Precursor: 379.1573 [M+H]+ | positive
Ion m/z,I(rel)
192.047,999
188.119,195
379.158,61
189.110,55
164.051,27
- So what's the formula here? C21H19FN4O2
- SMILES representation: Cc1ccccc1-c1cc(NC(=O)c2cc3c(cc2F)NC(=O)CC3)n(C)n1
- Instrument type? Bruker timsTOF Pro 2
- CE: 40 eV
- CCS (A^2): 199.7
